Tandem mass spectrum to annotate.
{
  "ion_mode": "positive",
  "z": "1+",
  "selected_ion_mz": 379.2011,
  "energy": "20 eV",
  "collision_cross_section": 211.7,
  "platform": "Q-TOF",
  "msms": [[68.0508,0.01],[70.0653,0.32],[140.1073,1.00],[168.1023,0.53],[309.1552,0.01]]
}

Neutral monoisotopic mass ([M+H]+): 379.2011 - 1.0073 = 378.1938 Da
Mass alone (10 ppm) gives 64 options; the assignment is C23H26N2O3, error -1.4 ppm, RDBE 12.
My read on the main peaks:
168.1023 C9H14NO2+, loss of C14H13NO
140.1073 C8H14NO+, loss of C15H13NO2
70.0653 C4H8N+, loss of C19H19NO3; pyrrolinium (proline/pyrrolidine immonium)
Substructure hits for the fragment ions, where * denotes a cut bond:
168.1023 *C(=O)C1CCCN1C(=O)CCC
140.1073 *C1CCCN1C(=O)CCC
70.0653 *C1CCCN1*
This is 1-butanoyl-N-[3-(2,3-dihydro-1-benzofuran-5-yl)phenyl]pyrrolidine-2-carboxamide (C23H26N2O3): C1Cc2cc(-c3cccc(NC(=O)C4CCCN4C(=O)CCC)c3)ccc2O1
